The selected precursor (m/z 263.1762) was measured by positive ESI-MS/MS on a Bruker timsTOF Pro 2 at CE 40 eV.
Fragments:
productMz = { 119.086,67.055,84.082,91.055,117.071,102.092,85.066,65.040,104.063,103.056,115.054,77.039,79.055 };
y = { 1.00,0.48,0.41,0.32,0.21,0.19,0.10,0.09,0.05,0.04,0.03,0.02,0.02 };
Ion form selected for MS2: [M+H]+. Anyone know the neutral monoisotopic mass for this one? 262.1681. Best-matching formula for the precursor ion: C15H23N2O2+. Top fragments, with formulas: 119.086 C9H11+; 117.071 C9H9+; 102.092 C5H12NO+; 91.055 C7H7+; 85.066 C5H9O+; 84.082 C5H10N+; 67.055 C5H7+; 65.040 C5H5+. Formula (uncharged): C15H22N2O2. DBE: 6. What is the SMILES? N(CCc1ccccc1C)C(=O)NC1(CO)CCC1. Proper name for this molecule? 3-[1-(hydroxymethyl)cyclobutyl]-1-[2-(2-methylphenyl)ethyl]urea.
